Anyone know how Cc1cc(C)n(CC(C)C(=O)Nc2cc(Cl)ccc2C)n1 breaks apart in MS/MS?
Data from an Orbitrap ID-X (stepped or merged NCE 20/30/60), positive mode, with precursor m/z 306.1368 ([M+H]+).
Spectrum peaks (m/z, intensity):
strong (>30%): 165.1021 91.0539 69.0331 210.0679
medium (5-30%): 306.1371 41.0384 97.0757 109.0755 120.0806 192.0570
weak (<5%): 125.0146 182.0726 140.0256 154.0411 168.0205
